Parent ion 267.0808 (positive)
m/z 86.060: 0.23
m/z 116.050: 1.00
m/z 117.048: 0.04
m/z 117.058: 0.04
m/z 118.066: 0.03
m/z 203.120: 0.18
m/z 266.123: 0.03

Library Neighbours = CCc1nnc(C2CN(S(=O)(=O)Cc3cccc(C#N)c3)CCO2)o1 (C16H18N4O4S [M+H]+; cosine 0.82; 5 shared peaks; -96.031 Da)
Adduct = [M+H]+
Candidate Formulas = C10H8F2N6O (+2.8 ppm), C12H14N2O3S (+3.8 ppm), C10H16F2N2S2 (+4.6 ppm), C10H16FO5P (+6.0 ppm); 32 CHNOPSFCl formulas within 10 ppm
Formula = C12H14N2O3S
Precursor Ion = C12H15N2O3S+
Fragments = 117.058 C8H7N+; 116.050 C8H6N+; 86.060 C4H8NO+
Smiles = N#Cc1ccccc1CS(=O)(=O)N1CCOCC1
Instrument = Bruker timsTOF Pro 2
Collision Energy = 20 eV
Ccs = 150.0
